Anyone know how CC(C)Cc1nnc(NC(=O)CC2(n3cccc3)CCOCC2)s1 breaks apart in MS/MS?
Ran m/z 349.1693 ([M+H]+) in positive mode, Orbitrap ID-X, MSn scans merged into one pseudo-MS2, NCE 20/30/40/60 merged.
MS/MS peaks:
m/z | intensidad
----- | -----
43.029 | 23
69.008 | 53
75.001 | 38
84.081 | 17
94.029 | 23
158.074 | 77
184.054 | 100
192.102 | 35
